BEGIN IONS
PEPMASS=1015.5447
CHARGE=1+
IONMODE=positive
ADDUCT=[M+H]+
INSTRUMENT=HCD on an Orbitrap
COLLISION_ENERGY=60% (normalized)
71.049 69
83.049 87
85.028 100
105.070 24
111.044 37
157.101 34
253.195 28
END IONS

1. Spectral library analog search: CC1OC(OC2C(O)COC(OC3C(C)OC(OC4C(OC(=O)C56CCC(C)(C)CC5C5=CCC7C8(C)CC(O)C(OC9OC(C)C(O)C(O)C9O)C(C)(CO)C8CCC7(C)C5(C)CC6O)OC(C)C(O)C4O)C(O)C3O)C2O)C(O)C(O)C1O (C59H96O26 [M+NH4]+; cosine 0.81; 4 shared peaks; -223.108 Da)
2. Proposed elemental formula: C51H82O20
3. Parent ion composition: C51H83O20+
4. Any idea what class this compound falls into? Lipids and lipid-like molecules / Steroids and steroid derivatives
5. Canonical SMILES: CC1CCC2(OC1)OC1CC3C4CC=C5CC(OC6OC(CO)C(OC7OC(C)C(OC8OC(C)C(O)C(O)C8O)C(O)C7O)C(O)C6OC6OC(C)C(O)C(O)C6O)CCC5(C)C4CCC3(C)C1C2C
6. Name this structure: Formosanin C
